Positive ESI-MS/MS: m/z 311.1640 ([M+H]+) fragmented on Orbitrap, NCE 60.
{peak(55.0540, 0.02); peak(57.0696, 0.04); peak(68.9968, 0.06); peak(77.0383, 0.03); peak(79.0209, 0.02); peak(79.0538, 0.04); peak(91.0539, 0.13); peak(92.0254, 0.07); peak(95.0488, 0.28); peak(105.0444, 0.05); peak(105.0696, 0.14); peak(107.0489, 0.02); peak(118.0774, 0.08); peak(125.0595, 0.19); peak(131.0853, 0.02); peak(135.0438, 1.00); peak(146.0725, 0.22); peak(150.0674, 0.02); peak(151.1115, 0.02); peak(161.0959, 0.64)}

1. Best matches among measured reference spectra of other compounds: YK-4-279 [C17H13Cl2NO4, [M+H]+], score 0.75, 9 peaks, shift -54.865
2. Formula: C20H22O3
3. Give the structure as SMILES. COc1ccc(C(=O)CC(=O)c2ccc(C(C)(C)C)cc2)cc1
4. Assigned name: Avobenzone
